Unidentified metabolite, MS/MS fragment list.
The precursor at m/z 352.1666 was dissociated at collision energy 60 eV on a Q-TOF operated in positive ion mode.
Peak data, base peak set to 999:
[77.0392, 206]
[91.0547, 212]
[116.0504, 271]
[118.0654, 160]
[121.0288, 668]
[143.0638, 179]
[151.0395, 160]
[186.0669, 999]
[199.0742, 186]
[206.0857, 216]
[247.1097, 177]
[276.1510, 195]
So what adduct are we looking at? [M+H]+. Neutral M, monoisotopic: 351.1583. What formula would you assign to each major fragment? 276.1510 C18H18N3+, 186.0669 C10H8N3O+, 151.0395 C8H7O3+, 121.0288 C7H5O2+, 116.0504 C8H6N+, 91.0547 C7H7+, 77.0392 C6H5+. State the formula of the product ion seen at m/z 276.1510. C18H18N3+. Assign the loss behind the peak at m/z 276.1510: C2H4O3. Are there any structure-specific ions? 91.0547 = benzyl/tropylium; 77.0392 = phenyl. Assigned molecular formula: C20H21N3O3. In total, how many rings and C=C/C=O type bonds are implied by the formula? 12. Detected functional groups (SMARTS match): amide, benzene ring, furan, pyrazole. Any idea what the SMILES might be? CCCc1ccc(-c2cc(NC(=O)c3occ4c3CCOC4)[nH]n2)cc1.
